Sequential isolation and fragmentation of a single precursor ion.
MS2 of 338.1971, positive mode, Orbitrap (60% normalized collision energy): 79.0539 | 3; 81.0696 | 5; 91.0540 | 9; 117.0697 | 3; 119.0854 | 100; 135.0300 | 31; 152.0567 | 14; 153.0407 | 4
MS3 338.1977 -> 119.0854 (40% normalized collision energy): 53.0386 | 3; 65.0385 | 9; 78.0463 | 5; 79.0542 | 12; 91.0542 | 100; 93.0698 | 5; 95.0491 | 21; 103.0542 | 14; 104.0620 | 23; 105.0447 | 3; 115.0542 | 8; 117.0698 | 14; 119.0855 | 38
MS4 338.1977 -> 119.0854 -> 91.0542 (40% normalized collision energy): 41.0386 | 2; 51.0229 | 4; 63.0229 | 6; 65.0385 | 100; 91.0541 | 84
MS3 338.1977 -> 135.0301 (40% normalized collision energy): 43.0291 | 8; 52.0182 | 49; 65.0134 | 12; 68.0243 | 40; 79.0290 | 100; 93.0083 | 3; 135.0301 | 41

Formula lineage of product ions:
C19H24N5O+ -(C10H13N5O)-> C9H11+ -(C2H4)-> C7H7+
C19H24N5O+ -(C14H21N)-> C5H3N4O+
{"adduct": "[M+H]+", "formula": "C19H23N5O", "smiles": "Cc1ccc(C2(CNc3nc4[nH]ncc4c(=O)[nH]3)CCCC2)c(C)c1"}
